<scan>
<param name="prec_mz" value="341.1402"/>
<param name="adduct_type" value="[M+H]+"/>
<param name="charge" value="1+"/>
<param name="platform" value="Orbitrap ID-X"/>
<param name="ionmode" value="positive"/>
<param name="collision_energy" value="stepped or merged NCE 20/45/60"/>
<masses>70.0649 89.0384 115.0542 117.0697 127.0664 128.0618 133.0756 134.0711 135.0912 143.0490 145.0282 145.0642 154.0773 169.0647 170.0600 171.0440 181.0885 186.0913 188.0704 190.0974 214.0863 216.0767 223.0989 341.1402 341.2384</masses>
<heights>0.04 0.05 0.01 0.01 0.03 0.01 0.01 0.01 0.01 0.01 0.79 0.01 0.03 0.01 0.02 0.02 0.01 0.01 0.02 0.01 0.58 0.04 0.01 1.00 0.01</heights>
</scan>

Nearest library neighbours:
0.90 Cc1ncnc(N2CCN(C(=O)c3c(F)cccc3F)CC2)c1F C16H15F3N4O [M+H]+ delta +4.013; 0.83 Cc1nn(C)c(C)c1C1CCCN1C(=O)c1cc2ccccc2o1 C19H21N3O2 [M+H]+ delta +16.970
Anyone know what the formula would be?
C18H17FN4O2
Which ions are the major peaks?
214.0863 C13H12NO2+; 145.0282 C9H5O2+; 89.0384 C7H5+
Identify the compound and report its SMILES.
Cc1ncnc(N2CCN(C(=O)c3cc4ccccc4o3)CC2)c1F
